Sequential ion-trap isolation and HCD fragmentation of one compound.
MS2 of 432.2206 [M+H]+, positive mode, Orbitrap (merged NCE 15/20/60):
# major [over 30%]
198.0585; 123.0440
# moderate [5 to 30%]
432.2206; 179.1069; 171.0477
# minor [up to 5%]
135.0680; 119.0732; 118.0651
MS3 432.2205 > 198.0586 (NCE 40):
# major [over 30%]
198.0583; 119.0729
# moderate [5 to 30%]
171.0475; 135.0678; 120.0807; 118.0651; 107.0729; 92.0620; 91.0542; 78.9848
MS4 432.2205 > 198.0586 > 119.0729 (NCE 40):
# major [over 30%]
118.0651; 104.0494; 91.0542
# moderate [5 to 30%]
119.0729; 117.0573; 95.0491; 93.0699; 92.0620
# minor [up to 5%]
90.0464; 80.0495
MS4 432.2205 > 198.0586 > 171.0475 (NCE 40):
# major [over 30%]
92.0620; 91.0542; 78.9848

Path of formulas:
C24H34NO4S+ -(C15H22O2)-> C9H12NO2S+ -(CH3O2S)-> C8H9N+
C24H34NO4S+ -(C15H22O2)-> C9H12NO2S+ -(CHN)-> C8H11O2S+
Formula: C24H33NO4S
Smiles: CC(C)(C)Oc1cc(CCC(C)(C)N2Cc3ccc(S(C)(=O)=O)cc3C2)ccc1O
